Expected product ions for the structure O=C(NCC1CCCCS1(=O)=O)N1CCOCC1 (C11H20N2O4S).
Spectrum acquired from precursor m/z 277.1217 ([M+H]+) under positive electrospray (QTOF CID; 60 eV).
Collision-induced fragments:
70.030 [100] "C3H4NO+"
70.066 [12] "C4H8N+"
79.055 [12] "C6H7+"
81.072 [7] "C6H9+"
88.077 [63] "C4H10NO+"
114.056 [27] "C5H8NO2+"
